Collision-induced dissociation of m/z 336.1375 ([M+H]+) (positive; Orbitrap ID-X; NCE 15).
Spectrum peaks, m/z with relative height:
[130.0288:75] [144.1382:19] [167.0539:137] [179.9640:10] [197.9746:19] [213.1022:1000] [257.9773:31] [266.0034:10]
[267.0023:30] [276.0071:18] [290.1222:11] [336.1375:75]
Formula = C16H21N3O3S
Smiles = CCS(=O)(=O)N(C)C1CCN(C(=O)c2cccc(C#N)c2)CC1
